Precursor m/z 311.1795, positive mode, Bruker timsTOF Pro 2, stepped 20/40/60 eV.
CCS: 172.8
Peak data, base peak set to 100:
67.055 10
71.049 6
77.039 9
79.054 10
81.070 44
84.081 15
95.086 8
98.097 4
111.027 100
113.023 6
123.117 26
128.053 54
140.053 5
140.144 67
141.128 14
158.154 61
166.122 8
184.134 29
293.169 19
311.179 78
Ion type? [M+H]+. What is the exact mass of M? 310.1715. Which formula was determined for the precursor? C16H27N2O2S+. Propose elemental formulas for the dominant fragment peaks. 158.154 C9H20NO+, 140.144 C9H18N+, 111.027 C6H7S+. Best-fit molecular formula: C16H26N2O2S. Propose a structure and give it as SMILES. N1(C(=O)NCCc2ccsc2)CCCC1(CO)CC(C)C. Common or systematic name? 2-(hydroxymethyl)-2-(2-methylpropyl)-N-[2-(thiophen-3-yl)ethyl]pyrrolidine-1-carboxamide.
